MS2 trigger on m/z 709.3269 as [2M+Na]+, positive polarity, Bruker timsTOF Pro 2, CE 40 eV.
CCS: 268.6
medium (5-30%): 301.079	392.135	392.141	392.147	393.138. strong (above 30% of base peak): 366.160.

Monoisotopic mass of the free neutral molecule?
343.1696
Empirical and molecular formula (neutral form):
C19H22FN3O2
Which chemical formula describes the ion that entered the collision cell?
C38H44F2N6NaO4+
